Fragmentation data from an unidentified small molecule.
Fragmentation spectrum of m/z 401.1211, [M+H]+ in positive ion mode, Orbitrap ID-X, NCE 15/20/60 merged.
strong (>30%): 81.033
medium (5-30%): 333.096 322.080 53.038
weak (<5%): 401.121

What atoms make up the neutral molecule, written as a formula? C20H15F3N4O2. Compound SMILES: Cc1ccc(-c2cc(C(F)(F)F)n3nc(C(=O)NCc4ccco4)cc3n2)cc1.
